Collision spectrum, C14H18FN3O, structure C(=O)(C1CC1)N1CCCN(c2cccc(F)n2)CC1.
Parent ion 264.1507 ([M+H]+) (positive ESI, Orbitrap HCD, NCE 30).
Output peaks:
# BIG PEAKS (> 30 %)
69.033 [C4H5O+] 196.124 [C10H15FN3+]
# MID-SIZE PEAKS (5–30 %)
58.065 [C3H8N+] 126.091 [C7H12NO+] 153.082 [C8H10FN2+] 264.151 [C14H19FN3O+]
# SMALL PEAKS (≤ 5 %)
139.067 [C7H8FN2+] 194.109 [C10H13FN3+]
